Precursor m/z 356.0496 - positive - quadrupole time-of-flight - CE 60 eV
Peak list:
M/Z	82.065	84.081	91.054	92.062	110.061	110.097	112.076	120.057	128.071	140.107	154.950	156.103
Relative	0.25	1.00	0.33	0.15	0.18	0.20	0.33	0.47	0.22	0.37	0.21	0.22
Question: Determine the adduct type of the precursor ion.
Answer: [M+H]+
Question: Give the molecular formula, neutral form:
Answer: C15H18BrNO4
Question: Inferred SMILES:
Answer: CC(Oc1ccccc1Br)C(=O)N1CCCC(C(=O)O)C1
